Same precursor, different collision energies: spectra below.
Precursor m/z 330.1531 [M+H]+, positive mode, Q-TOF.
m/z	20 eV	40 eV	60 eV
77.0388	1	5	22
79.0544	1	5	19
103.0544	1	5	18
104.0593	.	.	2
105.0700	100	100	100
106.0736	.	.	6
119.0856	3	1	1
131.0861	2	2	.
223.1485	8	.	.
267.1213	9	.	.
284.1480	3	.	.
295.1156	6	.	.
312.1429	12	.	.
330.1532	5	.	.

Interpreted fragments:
312.1429 C19H22NOS+, 105.0700 C8H9+, 103.0544 C8H7+, 79.0544 C6H7+, 77.0388 C6H5+
Assigned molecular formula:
C19H23NO2S
Q: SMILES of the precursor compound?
Cc1cccc(CS(=O)CC(=O)NCCc2ccccc2C)c1
Which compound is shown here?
N-[2-(2-methylphenyl)ethyl]-2-[(3-methylphenyl)methanesulfinyl]acetamide
